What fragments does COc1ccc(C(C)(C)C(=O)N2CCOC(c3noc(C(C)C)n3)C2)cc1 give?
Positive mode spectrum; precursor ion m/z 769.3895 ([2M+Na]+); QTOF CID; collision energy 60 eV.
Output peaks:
mz=396.1886 int=999 (C20H27N3NaO4+); mz=284.1261 int=149 (C15H19NNaO3+); mz=149.0958 int=78 (C10H13O+)
CCS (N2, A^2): 276.0
